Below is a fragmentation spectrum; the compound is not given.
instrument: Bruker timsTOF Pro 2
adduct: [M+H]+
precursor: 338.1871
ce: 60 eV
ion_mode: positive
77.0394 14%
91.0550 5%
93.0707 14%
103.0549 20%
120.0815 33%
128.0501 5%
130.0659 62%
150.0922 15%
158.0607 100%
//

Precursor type [M+H]+; M(neutral) = 338.1871 - 1.0073 = 337.1798 Da.
At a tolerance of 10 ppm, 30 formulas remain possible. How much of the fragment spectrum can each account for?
C17H24FN3O3 -1.0 ppm, 100%
C20H23N3O2 +2.4 ppm, 100%
C18H28NO3P -2.5 ppm, 100%
C13H20FN9O +6.9 ppm, 100%
Parsimony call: C20H23N3O2 (+2.4 ppm, RDBE 11) beats C17H24FN3O3, which covers the fragments equally but needs more heteroatom kinds.
Annotated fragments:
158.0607 C10H8NO+, loss of C10H16N2O
150.0922 C9H12NO+, loss of C11H12N2O
130.0659 C9H8N+, loss of C11H16N2O2; indolylmethyl (quinolinium)
120.0815 C8H10N+, loss of C12H14N2O2
103.0549 C8H7+, loss of C12H17N3O2
91.0550 C7H7+, loss of C13H17N3O2
77.0394 C6H5+, loss of C14H19N3O2; phenyl
Proposed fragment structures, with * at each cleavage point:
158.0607 *C(=O)c1c(C)[nH]c2ccccc12
150.0922 *Cc1ncc(C)c(OC)c1C
130.0659 *c1c(C)[nH]c2ccccc12
120.0815 *Cc1ncc(C)c(*)c1C
The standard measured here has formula C20H23N3O2 and structure COc1c(C)cnc(CN(C)C(=O)c2c(C)[nH]c3ccccc23)c1C.
